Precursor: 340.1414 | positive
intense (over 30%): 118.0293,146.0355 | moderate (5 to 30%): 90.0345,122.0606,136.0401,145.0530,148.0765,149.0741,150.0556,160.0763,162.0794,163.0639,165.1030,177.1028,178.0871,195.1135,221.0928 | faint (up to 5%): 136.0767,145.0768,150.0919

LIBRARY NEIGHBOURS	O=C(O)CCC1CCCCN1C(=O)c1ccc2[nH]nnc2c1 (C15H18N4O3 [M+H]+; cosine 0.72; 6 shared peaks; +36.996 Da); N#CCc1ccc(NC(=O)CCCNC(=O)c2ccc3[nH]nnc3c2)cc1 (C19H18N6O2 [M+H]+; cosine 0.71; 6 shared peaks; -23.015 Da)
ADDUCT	[M+H]+
FORMULA	C17H17N5O3
PRECURSOR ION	C17H18N5O3+
SMILES	COc1ccc(C2OCCC2NC(=O)c2ccc3[nH]nnc3c2)cn1
INSTRUMENT	Bruker timsTOF Pro 2
COLLISION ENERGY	40 eV
CCS	186.2
